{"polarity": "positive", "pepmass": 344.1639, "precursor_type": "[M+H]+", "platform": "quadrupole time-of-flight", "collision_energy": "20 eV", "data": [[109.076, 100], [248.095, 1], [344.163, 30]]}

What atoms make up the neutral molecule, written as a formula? C18H22ClN5
Formula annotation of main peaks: 109.076 C6H9N2+
Notes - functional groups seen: benzene ring, pyrazole, aryl chloride
What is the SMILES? Cc1nn(C)cc1CNc1cnn(-c2ccccc2Cl)c1C(C)C
